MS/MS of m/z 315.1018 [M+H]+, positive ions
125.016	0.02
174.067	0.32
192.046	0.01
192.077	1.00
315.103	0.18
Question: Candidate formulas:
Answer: C13H24ClFOS2 (+1.3 ppm), C12H23ClO5S (-3.0 ppm), C9H17F2N4O4P (-3.3 ppm), C16H15ClN4O (+3.5 ppm), C15H15N4O2P (+4.0 ppm); 31 CHNOPSFCl formulas within 5 ppm
Question: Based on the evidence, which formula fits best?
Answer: C16H15ClN4O
Question: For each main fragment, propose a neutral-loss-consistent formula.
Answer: 174.067 C9H8N3O+
Question: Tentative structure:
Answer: Cc1cc(C)n2ncc(C(=O)NCc3ccc(Cl)cc3)c2n1
Question: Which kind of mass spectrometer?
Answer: Orbitrap ID-X
Question: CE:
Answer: NCE 15%
